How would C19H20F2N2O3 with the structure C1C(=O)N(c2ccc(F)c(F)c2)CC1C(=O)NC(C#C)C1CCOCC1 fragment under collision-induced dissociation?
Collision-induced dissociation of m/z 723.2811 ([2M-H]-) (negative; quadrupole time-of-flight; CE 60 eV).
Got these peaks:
+++ (30-100%): 166.087
++ (5-30%): 136.080 146.103 166.092
